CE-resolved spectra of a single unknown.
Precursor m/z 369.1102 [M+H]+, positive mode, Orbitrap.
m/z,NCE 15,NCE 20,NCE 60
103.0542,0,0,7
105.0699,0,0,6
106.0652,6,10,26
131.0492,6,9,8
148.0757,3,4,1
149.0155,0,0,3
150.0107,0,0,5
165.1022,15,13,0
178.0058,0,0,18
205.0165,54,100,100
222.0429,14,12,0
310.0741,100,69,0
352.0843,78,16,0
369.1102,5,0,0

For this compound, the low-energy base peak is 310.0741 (C17H13ClN3O+) and the high-energy base peak is 205.0165 (C10H6ClN2O+).
{"fragments": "352.0843 C19H15ClN3O2+, 310.0741 C17H13ClN3O+, 222.0429 C10H9ClN3O+, 205.0165 C10H6ClN2O+, 165.1022 C9H13N2O+, 106.0652 C7H8N+", "formula": "C19H17ClN4O2", "smiles": "NC(=O)CC(NC(=O)c1cn[nH]c1-c1ccccc1Cl)c1ccccc1"}
